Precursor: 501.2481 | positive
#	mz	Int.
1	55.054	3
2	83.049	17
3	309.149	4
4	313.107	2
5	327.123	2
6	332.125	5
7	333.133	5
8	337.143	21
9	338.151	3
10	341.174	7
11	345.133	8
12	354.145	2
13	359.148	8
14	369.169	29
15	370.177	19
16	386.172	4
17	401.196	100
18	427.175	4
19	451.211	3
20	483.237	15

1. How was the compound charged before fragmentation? [M+H]+
2. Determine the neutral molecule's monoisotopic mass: 500.2410
3. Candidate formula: C28H36O8
4. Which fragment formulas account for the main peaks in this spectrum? 483.237 C28H35O7+, 401.196 C23H29O6+, 370.177 C22H26O5+, 369.169 C22H25O5+, 359.148 C20H23O6+, 345.133 C19H21O6+, 337.143 C21H21O4+, 83.049 C5H7O+
5. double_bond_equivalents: 11
6. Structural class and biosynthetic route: Shikimates and Phenylpropanoids > Lignans > Dibenzocyclooctadienes lignans
7. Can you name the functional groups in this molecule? ester; alcohol; methoxy; benzene ring
8. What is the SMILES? CC=C(C)C(=O)Oc1c(OC)c(OC)cc2c1-c1c(cc(OC)c(OC)c1OC)CC(C)(O)C(C)C2
9. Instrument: Orbitrap ID-X
10. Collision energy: NCE 20%
